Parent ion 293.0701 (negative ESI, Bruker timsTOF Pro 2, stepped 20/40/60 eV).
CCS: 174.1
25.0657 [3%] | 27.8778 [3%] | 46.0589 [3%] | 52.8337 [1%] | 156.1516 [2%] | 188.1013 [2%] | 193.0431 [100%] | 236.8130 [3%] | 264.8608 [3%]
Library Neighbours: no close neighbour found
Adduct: [M-H]-
Candidate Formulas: C14H15ClN2O3 (+0.9 ppm), C10H13F3N4OS (+3.9 ppm), C8H16ClN6O2P (+4.4 ppm), C11H15FO8 (+7.8 ppm), C9H17F3O5S (+8.5 ppm); 50 CHNOPSFCl formulas within 10 ppm
Formula: C14H15ClN2O3
Fragments: 193.0431 C11H10ClO-
Groups: amide, benzene ring, aryl chloride
Name: 2-{[(3'R,4S)-6-chloro-2,3-dihydrospiro[1-benzopyran-4,1'-cyclopropan]-3'-yl]formamido}acetamide
Smiles: NC(=O)CNC(=O)C1CC12CCOc1ccc(Cl)cc12
